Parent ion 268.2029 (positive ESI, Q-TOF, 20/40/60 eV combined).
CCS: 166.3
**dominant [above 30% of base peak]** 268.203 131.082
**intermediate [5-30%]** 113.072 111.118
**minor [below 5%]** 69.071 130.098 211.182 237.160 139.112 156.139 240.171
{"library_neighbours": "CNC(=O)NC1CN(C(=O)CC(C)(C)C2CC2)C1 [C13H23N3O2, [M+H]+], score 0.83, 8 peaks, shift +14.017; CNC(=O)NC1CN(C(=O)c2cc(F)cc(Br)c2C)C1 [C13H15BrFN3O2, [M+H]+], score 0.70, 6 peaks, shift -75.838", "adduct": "[M+H]+", "formula": "C14H25N3O2", "groups": "amide, urea", "smiles": "CNC(=O)NC1CN(C(=O)C2(CC(C)C)CCC2)C1"}
